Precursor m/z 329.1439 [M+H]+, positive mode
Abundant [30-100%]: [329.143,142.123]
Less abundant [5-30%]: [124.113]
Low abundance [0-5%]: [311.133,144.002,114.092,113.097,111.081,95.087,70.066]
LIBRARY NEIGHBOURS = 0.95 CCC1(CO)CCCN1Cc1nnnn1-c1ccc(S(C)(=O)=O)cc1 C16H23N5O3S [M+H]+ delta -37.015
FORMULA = C16H22ClFN2O2
FRAGMENTS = 142.123 C8H16NO+, 124.113 C8H14N+, 95.087 C7H11+
SMILES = CCC1(CO)CCCN1CCC(=O)Nc1ccc(Cl)cc1F
NAME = N-(4-chloro-2-fluorophenyl)-3-[2-ethyl-2-(hydroxymethyl)pyrrolidin-1-yl]propanamide
INSTRUMENT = Bruker timsTOF Pro 2
COLLISION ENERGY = stepped 20/40/60 eV
CCS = 178.9
